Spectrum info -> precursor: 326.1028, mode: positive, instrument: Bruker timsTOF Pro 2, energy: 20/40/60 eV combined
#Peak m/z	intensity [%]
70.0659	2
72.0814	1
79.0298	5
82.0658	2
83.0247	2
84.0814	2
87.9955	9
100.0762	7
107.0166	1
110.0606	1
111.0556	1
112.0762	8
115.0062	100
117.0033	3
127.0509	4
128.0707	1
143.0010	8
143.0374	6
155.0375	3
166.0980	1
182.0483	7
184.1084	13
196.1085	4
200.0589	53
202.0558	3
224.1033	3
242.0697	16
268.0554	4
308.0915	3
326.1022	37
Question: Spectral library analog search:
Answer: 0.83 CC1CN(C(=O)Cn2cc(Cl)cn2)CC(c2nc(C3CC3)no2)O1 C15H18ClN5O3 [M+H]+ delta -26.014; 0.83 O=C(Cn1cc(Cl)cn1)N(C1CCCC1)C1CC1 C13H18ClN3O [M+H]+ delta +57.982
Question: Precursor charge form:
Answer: [M+H]+
Question: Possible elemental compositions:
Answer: C19H19NS2 (-1.1 ppm), C13H16ClN5O3 (+4.2 ppm), C10H18Cl2FN7 (-9.1 ppm); 63 CHNOPSFCl formulas within 10 ppm
Question: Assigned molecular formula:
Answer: C13H16ClN5O3
Question: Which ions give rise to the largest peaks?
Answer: 242.0697 C10H13ClN3O2+; 200.0589 C8H11ClN3O+; 184.1084 C8H14N3O2+; 182.0483 C8H9ClN3+; 143.0010 C5H4ClN2O+; 115.0062 C4H4ClN2+; 112.0762 C6H10NO+; 100.0762 C5H10NO+
Question: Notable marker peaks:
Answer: 100.0762 = methylene-morpholinium
Question: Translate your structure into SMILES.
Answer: c1(Cl)cnn(CC(=O)N2CC(C)OC(c3nc(C)no3)C2)c1
